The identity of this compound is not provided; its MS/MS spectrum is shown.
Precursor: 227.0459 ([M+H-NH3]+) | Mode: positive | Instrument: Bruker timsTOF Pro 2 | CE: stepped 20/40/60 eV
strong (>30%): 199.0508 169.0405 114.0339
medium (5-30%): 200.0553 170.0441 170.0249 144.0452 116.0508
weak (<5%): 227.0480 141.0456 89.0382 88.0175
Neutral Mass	243.0644
Precursor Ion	C12H7N2O3+
Fragments	199.0508 C11H7N2O2+, 170.0249 C10H4NO2+, 169.0405 C10H5N2O+, 141.0456 C9H5N2+
Neutral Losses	CO (carbon monoxide) to 199.0508
Formula	C12H9N3O3
Rdbe	10
Groups	amide; benzene ring; furan; pyrimidine
Smiles	NC(=O)Cn1cnc2c(oc3ccccc32)c1=O
